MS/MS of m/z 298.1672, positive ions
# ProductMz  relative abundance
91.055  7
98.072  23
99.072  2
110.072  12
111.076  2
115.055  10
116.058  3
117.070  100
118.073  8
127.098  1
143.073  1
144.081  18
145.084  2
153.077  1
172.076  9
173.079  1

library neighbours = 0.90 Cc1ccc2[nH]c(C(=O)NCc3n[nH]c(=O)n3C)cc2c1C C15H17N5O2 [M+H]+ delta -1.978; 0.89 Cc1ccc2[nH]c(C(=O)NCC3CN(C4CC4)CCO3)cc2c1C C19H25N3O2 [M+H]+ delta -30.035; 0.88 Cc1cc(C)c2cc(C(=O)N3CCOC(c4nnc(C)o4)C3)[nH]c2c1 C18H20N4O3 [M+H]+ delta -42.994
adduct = [M+H]+
candidate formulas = C16H19N5O (+3.2 ppm), C10H21F2N5O3 (-4.5 ppm), C16H27NS2 (+4.8 ppm), C12H25ClFN3O2 (-6.8 ppm), C13H25F2NO2S (+8.5 ppm); 19 CHNOPSFCl formulas within 10 ppm
formula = C16H19N5O
precursor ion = C16H20N5O+
smiles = Cc1ccc2[nH]c(C(=O)NCc3nnc(C)n3C)cc2c1C
instrument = Bruker timsTOF Pro 2
collision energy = 60 eV
